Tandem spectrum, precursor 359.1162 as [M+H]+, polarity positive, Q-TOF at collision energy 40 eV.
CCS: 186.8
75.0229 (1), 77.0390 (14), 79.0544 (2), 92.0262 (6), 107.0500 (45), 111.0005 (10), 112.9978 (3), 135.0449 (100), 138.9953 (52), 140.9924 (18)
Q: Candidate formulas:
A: C19H19ClN2O3 (+1.4 ppm), C16H23ClN2O3S (-8.0 ppm), C11H20ClFN4O6 (+9.4 ppm); 106 CHNOPSFCl formulas within 10 ppm
Q: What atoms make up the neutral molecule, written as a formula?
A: C19H19ClN2O3
Q: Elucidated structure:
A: COc1cccc(C(=O)N2CCN(C(=O)c3ccccc3Cl)CC2)c1
